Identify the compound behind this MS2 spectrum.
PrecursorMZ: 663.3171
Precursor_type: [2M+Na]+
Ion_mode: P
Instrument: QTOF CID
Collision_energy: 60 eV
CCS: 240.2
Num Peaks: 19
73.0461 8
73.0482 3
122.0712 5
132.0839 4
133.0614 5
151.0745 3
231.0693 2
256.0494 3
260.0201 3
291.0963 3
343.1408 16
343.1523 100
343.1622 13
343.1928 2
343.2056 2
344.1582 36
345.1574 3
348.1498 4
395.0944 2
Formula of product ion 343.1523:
C19H20N4NaO+
What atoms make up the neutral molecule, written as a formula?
C19H20N4O
Double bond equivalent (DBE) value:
12
Functional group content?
amide; benzene ring
Which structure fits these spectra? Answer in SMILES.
CN(Cc1ccc2ccccc2c1)C(=O)CN(C)c1cnccn1
